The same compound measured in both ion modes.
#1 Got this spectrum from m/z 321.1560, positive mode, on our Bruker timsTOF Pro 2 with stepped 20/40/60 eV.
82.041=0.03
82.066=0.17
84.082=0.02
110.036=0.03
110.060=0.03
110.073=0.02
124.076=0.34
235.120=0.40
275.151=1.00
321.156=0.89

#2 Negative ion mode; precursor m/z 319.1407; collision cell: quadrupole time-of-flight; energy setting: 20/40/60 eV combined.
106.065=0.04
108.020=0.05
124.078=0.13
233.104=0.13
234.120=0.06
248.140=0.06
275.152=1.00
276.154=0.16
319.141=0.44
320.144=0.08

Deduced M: 320.1487 from 321.1560 as [M+H]+, 320.1480 from 319.1407 as [M-H]-.
1. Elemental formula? C15H20N4O4
2. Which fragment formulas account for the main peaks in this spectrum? from the [M-H]- precursor, 275.152 C14H19N4O2-; 233.104 C11H13N4O2-; 124.078 C7H10NO-; 108.020 C4H2N3O-; 106.065 C7H8N-
3. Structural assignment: Cc1noc(C)c1C(C)C(=O)Nc1cnn(C(C)(C)C(=O)O)c1
